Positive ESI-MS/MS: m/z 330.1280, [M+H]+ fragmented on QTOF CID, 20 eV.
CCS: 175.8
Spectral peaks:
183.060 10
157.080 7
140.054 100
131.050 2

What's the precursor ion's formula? C17H20N3O2S+
What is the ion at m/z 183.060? C8H11N2OS+
What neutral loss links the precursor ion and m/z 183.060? C9H9NO
Which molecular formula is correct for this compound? C17H19N3O2S
Functional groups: urea; benzene ring; furan; thiazole
Translate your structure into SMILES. Cc1cnc(C(C)(C)NC(=O)NCc2cc3ccccc3o2)s1
Identity: 1-[(1-benzofuran-2-yl)methyl]-3-[2-(5-methyl-1,3-thiazol-2-yl)propan-2-yl]urea
